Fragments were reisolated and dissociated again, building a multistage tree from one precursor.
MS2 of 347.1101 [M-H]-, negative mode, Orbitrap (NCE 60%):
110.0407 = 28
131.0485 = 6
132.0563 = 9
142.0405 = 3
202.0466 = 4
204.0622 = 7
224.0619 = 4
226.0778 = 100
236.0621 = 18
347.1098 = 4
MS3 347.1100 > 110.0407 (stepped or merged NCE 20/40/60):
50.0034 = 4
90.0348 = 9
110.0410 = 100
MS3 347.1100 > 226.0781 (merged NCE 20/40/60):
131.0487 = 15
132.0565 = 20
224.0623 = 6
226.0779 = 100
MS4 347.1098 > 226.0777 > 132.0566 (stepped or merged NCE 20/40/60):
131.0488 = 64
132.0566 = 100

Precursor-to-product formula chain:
C20H13F2N4- -(C14H8FN3)-> C6H5FN-
What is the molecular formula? C20H14F2N4. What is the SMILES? c12ccccc1nc(Nc1ccc(F)cc1)c(Nc1ccc(F)cc1)n2. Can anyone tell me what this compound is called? N2,N3-bis(4-fluorophenyl)quinoxaline-2,3-diamine.
